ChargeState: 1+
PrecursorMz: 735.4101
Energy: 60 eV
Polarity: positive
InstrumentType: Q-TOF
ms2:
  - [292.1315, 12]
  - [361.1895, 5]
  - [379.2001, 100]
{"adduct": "[2M+Na]+", "formula": "C21H28N2O3", "smiles": "COc1ccc2cc(CN3CCCC(O)(CC(=O)N(C)C)C3)ccc2c1", "name": "2-{3-hydroxy-1-[(6-methoxynaphthalen-2-yl)methyl]piperidin-3-yl}-N,N-dimethylacetamide"}
